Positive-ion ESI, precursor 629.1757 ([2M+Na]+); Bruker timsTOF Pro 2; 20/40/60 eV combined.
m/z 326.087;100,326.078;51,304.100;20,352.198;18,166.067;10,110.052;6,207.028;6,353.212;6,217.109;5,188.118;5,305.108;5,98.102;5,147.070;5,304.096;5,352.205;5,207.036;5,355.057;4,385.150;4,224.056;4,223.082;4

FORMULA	C16H17NO3S
PRECURSOR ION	C32H34N2NaO6S2+
SMILES	CCc1ccc(C(=O)Nc2cccc(S(C)(=O)=O)c2)cc1
